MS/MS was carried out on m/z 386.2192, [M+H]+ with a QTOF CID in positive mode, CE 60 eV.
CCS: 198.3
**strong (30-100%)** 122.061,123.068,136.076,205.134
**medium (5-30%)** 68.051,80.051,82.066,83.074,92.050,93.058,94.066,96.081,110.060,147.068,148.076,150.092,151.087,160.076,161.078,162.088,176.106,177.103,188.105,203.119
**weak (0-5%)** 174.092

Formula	C20H27N5O3
Smiles	COc1ccnc(CN2CCCC(n3ncc(N4CCC(O)C4)cc3=O)C2)c1
